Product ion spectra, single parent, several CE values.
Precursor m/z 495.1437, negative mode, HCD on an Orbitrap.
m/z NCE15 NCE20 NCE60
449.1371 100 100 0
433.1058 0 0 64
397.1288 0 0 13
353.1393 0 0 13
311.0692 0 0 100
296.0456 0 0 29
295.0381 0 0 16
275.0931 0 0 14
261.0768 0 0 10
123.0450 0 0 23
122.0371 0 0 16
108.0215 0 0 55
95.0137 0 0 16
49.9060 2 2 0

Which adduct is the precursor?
[M+HCOO]-
What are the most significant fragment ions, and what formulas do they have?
449.1371 C24H22ClN4O3-; 433.1058 C23H18ClN4O3-; 123.0450 C7H7O2-
Which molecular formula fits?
C24H23ClN4O3
Name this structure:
HhAntag
Identify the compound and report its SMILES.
COc1cc(OC)cc(C(=O)Nc2ccc(Cl)c(-c3nc4ccc(N(C)C)cc4[nH]3)c2)c1
